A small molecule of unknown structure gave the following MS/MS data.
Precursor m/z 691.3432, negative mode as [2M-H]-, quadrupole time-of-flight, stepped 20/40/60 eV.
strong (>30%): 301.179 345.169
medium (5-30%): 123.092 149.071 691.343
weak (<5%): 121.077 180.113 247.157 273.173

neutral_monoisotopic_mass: 346.1753. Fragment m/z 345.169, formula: C16H21N6O3-. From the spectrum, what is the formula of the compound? C16H22N6O3. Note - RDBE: 9. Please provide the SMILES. Cc1nn(C)cc1CCC(=O)N1CCCC(n2cc(C(=O)O)nn2)C1.
